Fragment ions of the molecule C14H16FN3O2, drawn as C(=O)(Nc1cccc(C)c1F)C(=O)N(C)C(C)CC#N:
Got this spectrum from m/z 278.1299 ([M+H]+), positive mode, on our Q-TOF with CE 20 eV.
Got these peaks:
# +++ (over 30%)
125.071
# ++ (5 to 30%)
68.050 152.052 237.103
# + (up to 5%)
99.091 136.057 211.089
